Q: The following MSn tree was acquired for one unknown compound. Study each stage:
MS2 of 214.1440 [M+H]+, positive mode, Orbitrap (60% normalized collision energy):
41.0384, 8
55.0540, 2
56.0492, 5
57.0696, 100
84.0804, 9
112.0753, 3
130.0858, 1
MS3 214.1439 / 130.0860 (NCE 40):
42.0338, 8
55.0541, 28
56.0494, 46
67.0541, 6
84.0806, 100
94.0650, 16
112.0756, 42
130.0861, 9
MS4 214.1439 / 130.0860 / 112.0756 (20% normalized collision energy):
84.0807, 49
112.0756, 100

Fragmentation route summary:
C11H20NO3+, minus C5H8O gives C6H12NO2+, minus H2O gives C6H10NO+
Elemental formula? C11H19NO3. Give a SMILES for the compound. CC(C)(C)C(=O)N1CCC(C(=O)O)CC1.
